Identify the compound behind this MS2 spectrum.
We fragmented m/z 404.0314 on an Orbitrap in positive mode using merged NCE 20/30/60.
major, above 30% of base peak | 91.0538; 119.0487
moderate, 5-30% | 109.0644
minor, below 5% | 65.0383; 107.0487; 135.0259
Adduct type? [M+H]+. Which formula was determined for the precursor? C19H19BrNO2S+. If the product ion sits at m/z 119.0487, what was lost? C11H12BrNOS. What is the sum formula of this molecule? C19H18BrNO2S. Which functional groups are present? ester; benzene ring; pyrrolidine; aryl bromide. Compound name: 4-bromo-2-(1-pyrrolidinylcarbonothioyl)phenyl 2-methylbenzoate. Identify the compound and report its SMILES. Cc1ccccc1C(=O)Oc1ccc(Br)cc1C(=S)N1CCCC1.
